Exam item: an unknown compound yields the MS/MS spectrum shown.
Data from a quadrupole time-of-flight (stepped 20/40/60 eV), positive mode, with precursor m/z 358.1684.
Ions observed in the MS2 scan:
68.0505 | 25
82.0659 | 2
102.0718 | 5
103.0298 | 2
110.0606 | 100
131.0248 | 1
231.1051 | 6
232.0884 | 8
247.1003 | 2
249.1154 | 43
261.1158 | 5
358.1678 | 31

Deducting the [M+H]+ adduct from the precursor gives 358.1684 - 1.0073 = 357.1611 Da.
Of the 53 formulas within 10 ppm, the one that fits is C18H20FN5O2 (+2.9 ppm, RDBE 11).
Breaking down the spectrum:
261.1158 C13H14FN4O+, loss of C5H7NO
249.1154 C12H14FN4O+, loss of C6H7NO
232.0884 C12H11FN3O+, loss of C6H10N2O
231.1051 C12H12FN4+, loss of C6H9NO2
110.0606 C6H8NO+, loss of C12H13FN4O
102.0718 C5H9FN+, loss of C13H12N4O2
68.0505 C4H6N+, loss of C14H15FN4O2
Pretty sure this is Cc1noc(C)c1CN1CC(F)CC1CNC(=O)c1ccc(C#N)cn1 - formula checks out as C18H20FN5O2.
